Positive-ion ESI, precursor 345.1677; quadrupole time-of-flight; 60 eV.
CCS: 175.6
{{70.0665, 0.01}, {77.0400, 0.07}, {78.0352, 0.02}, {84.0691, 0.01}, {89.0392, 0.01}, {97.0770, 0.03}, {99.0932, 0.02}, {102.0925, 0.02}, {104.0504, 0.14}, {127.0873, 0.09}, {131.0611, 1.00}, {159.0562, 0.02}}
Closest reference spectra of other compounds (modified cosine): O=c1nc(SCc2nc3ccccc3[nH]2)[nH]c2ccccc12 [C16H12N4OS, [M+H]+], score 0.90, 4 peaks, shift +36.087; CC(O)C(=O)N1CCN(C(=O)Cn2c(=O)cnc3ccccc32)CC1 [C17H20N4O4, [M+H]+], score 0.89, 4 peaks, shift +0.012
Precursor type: [M+H]+
How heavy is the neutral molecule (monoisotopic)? 344.1597
Write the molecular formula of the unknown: C16H20N6O3
Functional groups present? amide, lactam, methoxy, benzene ring, piperazine
SMILES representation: c1(CC(=O)N2CCN(CCOC)C(=O)C2)ccc(-n2cnnn2)cc1
